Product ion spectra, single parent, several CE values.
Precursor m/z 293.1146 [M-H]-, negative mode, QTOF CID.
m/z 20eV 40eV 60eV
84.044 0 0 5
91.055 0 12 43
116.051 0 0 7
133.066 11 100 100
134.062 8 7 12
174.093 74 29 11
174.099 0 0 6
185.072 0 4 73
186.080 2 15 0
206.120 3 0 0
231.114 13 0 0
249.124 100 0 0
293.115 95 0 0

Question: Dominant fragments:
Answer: 249.124 C13H17N2O3-, 231.114 C13H15N2O2-, 186.080 C11H10N2O-, 185.072 C11H9N2O-, 174.093 C11H12NO-, 134.062 C8H8NO-, 91.055 C7H7-
Question: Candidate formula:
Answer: C14H18N2O5
Question: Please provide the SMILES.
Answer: COCC(C)(NC(=O)c1ccc(C)c(C(=O)O)c1)C(N)=O
